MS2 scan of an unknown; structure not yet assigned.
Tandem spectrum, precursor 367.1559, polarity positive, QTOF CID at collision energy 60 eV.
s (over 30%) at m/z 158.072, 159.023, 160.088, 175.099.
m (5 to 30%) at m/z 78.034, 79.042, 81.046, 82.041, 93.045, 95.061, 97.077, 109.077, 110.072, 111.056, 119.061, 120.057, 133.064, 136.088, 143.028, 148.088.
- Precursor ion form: [M+H]+
- What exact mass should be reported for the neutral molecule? 366.1474
- Precursor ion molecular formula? C15H23N6O3S+
- Assign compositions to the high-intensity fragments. 175.099 C9H11N4+, 160.088 C9H10N3+, 158.072 C9H8N3+, 143.028 C5H7N2OS+, 136.088 C7H10N3+, 110.072 C5H8N3+, 97.077 C5H9N2+, 95.061 C5H7N2+
- Annotation, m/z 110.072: C5H8N3+
- Determine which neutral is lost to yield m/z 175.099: C6H12N2O3S
- What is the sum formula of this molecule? C15H22N6O3S
- From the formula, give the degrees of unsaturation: 8
- Contained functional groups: methoxy, sulfonamide, pyrrolidine, pyrazole
- Molecular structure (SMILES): COC1CC(c2nc(C3CC3)n[nH]2)N(S(=O)(=O)c2cnn(C)c2C)C1
